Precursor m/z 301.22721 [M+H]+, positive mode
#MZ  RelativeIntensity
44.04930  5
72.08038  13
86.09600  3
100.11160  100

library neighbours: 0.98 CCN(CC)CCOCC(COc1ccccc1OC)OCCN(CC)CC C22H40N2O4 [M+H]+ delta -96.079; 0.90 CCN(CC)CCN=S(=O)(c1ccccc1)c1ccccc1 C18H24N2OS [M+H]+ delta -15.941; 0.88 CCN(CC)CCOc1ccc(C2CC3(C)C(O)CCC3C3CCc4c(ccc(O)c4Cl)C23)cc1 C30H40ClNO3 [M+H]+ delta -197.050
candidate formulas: C9H26F2N8O (+0.6 ppm), C19H28N2O (-0.8 ppm), C14H28F4N2 (+3.6 ppm), C12H25FN8 (+4.4 ppm), C16H29FN2O2 (-4.6 ppm)
formula: C19H28N2O
smiles: c1c2c(c(NC(=O)C(C)N(CC)CC)c3c1CCC3)CCC2
instrument: Orbitrap ID-X
collision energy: 60% (normalized)
